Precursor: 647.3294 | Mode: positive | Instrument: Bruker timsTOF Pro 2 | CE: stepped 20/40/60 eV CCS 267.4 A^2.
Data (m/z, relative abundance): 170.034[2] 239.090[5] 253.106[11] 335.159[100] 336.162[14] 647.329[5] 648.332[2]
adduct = [2M+Na]+
formula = C16H20N6O
rdbe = 10
smiles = Cn1nccc1C1CCCCN1Cc1cc(=O)n2nccc2[nH]1
